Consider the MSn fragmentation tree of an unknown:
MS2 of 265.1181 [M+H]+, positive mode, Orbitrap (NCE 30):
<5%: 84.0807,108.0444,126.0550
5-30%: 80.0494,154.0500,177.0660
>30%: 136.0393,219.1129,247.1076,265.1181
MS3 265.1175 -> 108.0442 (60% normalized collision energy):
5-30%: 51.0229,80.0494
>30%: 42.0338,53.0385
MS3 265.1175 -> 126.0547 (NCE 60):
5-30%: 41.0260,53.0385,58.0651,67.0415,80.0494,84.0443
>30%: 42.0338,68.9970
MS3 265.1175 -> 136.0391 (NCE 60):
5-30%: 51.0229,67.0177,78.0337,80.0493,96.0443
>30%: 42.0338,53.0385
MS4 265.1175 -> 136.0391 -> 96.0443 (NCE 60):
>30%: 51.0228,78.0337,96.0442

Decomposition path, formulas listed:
C13H17N2O4+ -(C7H11NO3)-> C6H6NO+
C13H17N2O4+ -(C7H9NO2)-> C6H8NO2+
C13H17N2O4+ -(C6H11NO2)-> C7H6NO2+ -(C2O)-> C5H6NO+
Formula: C13H16N2O4
Smiles: Cn1ccc(C(=O)N2CCCC(C(=O)O)C2)cc1=O
